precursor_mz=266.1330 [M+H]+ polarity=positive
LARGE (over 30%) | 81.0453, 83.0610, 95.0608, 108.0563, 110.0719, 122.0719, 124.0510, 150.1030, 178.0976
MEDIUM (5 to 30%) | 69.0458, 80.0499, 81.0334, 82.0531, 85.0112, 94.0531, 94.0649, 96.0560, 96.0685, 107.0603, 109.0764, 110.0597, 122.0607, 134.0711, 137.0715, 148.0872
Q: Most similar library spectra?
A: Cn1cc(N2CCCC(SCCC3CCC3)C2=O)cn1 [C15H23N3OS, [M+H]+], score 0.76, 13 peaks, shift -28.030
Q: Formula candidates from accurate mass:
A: C11H24NO2PS (-3.1 ppm), C13H19N3OS (+3.2 ppm), C12H21ClFNO2 (+4.7 ppm), C15H17F2NO (-7.9 ppm); 16 CHNOPSFCl formulas within 10 ppm
Q: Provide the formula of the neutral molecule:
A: C13H19N3OS
Q: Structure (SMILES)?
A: CC=CCSC1CCCN(c2cnn(C)c2)C1=O
Q: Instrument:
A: Bruker timsTOF Pro 2
Q: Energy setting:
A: 60 eV
